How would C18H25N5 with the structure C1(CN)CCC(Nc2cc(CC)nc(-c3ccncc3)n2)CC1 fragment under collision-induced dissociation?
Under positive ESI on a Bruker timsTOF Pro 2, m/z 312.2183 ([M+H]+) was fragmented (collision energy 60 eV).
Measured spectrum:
mz_values: [67.055, 95.085, 97.076, 105.045, 158.072, 159.078, 186.090, 201.114]
intensity_values: [12, 12, 17, 62, 23, 21, 100, 75]
annotation: ["C5H7+", "C7H11+", "C5H9N2+", "C6H5N2+", "C9H8N3+", "C9H9N3+", "C10H10N4+", "C11H13N4+"]
